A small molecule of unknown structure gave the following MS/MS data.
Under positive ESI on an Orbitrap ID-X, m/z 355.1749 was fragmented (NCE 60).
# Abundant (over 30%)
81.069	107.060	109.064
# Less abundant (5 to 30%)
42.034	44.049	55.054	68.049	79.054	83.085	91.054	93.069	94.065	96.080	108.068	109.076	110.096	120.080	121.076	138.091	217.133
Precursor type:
[M+H]+
Which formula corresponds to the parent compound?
C19H22N4O3
What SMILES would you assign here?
Cc1oncc1C(=O)Nc1ccc(NC(=O)C2CC23CCNCC3)cc1
